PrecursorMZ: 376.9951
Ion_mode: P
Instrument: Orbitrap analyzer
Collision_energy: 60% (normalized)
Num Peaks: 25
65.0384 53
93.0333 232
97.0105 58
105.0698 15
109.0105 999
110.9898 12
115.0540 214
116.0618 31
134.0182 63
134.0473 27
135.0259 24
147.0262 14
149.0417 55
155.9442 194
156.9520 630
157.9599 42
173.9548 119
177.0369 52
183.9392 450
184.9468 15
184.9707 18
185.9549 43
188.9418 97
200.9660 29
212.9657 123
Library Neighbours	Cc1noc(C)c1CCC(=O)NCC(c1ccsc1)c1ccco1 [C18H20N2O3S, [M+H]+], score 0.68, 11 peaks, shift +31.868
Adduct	[M+H]+
Neutral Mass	375.9881
Formula	C16H13BrN2O2S
Smiles	O=C(NCC(c1ccsc1)c1ccco1)c1cncc(Br)c1
